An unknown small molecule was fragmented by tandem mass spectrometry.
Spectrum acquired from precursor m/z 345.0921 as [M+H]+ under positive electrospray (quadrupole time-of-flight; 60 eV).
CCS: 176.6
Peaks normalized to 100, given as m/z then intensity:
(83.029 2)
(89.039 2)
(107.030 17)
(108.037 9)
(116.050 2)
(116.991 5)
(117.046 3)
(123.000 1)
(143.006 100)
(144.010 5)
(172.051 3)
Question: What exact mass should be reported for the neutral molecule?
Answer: 344.0840
Question: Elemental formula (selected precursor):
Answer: C17H15ClFN4O+
Question: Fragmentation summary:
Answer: 172.051 C9H6N3O+; 143.006 C7H5ClF+; 108.037 C7H5F+; 107.030 C7H4F+
Question: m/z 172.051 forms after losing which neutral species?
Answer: C8H9ClFN
Question: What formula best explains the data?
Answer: C17H14ClFN4O
Question: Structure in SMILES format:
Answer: CN(Cc1c(F)cccc1Cl)C(=O)c1cnn(-c2ccccc2)n1
